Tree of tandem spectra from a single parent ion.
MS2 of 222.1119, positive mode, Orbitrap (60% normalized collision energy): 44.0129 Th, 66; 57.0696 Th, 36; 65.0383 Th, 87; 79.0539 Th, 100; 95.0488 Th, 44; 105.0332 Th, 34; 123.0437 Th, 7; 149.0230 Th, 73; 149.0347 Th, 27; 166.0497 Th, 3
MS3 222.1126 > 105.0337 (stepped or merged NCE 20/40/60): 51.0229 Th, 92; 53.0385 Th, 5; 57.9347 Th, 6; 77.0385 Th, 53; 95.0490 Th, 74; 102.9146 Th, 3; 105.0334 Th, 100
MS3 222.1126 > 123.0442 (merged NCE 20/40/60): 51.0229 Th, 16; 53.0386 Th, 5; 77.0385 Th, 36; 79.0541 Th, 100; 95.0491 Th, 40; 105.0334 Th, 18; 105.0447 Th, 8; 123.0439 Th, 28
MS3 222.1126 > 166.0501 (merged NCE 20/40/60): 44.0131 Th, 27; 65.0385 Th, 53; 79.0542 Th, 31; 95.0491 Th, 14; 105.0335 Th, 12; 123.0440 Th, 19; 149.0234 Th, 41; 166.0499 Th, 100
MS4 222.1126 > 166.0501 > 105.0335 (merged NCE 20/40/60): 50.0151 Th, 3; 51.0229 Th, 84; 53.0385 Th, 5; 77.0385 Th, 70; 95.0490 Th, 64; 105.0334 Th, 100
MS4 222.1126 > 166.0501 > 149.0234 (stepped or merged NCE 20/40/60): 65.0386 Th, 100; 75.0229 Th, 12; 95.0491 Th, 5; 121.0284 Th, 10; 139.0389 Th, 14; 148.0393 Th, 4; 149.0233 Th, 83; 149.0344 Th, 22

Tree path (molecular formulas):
C12H16NO3+ -(C5H11NO2)-> C7H5O+
C12H16NO3+ -(C5H9NO)-> C7H7O2+
C12H16NO3+ -(C4H8)-> C8H8NO3+ -(CH3NO2)-> C7H5O+
C12H16NO3+ -(C4H8)-> C8H8NO3+ -(H3N)-> C8H5O3+
Q: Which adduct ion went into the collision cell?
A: [M+H]+
Q: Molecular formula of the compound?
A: C12H15NO3
Q: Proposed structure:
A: CC(C)(C)NC(=O)c1ccc(C(=O)O)cc1
